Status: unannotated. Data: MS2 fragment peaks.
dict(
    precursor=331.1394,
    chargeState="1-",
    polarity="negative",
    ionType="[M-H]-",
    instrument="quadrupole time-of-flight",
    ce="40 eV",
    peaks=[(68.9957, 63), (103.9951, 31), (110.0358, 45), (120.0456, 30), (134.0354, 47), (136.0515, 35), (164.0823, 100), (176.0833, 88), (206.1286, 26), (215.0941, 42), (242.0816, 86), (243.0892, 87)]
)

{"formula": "C14H19F3N4O2", "smiles": "CCOc1cncc(N2CCCC(C(=O)NCC(F)(F)F)C2)n1"}
